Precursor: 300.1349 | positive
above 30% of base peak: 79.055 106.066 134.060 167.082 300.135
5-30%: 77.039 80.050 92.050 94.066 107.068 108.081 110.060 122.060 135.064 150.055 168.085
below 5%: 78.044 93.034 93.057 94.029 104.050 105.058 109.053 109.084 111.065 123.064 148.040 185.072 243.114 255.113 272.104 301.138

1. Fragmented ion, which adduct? [M+H]+
2. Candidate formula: C16H17N3O3
3. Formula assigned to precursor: C16H18N3O3+
4. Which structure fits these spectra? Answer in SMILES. NC(=O)COc1cccc(NC(=O)c2cc[nH]c2C2CC2)c1
5. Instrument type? Bruker timsTOF Pro 2
6. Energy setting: 20/40/60 eV combined
7. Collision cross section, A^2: 169.9
